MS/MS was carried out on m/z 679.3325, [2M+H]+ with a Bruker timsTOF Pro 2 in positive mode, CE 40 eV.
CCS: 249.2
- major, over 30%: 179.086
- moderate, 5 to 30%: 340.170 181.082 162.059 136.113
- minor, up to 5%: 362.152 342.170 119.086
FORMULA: C16H25N3O3S
PRECURSOR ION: C32H51N6O6S2+
FRAGMENTS: 162.059 C6H12NO2S+; 136.113 C9H14N+
RDBE: 6
SMILES: Cc1ccccc1CCNC(=O)NC1CCCN(S(C)(=O)=O)C1
